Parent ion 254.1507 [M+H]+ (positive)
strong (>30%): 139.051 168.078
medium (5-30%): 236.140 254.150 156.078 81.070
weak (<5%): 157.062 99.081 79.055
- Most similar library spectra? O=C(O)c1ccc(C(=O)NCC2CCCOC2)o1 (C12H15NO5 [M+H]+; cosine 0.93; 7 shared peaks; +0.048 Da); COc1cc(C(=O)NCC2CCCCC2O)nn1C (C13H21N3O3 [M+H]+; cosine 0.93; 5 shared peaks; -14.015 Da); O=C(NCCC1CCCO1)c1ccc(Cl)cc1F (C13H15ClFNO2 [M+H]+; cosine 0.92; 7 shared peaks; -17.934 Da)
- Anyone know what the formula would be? C12H19N3O3
- Annotated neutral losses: H2O (water) to 236.140
- Assigned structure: COc1cc(C(=O)N2CCC(O)C2(C)C)nn1C
- Library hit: 1-(5-methoxy-1-methyl-1H-pyrazole-3-carbonyl)-2,2-dimethylpyrrolidin-3-ol
- Instrument: Bruker timsTOF Pro 2
- Which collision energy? 20 eV
